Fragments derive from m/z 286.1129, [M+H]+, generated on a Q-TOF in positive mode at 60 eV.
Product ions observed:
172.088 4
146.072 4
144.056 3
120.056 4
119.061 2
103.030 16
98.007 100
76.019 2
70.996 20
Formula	C14H15N5S
Rdbe	10
Groups	tertiary amine; aniline nitrogen; nitrile; pyridine; piperazine; thiazole
Smiles	C(c1cncs1)N1CCN(c2ccc(C#N)cn2)CC1
